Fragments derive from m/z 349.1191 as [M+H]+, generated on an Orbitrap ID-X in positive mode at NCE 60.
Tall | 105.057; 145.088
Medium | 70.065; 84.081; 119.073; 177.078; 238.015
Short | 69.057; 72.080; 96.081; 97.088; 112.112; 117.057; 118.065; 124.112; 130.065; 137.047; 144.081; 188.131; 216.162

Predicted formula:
C15H19F3N2O2S
SMILES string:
O=S(=O)(c1ccc(N2CCC(N3CCCC3)C2)cc1)C(F)(F)F
